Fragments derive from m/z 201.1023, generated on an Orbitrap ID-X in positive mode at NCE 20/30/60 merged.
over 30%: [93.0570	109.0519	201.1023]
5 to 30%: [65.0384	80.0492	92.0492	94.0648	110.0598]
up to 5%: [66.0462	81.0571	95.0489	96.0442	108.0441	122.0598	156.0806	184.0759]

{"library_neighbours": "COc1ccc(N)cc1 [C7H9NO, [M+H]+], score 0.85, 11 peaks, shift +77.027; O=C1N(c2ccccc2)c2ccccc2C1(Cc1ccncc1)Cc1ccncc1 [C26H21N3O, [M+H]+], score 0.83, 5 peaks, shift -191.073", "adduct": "[M+H]+", "neutral_mass": "200.0950", "candidate_formulas": "C12H12N2O (+0.3 ppm), C4H14ClFN6 (-1.1 ppm)", "formula": "C12H12N2O", "smiles": "c1cccc(O)c1NCc1ccccn1"}
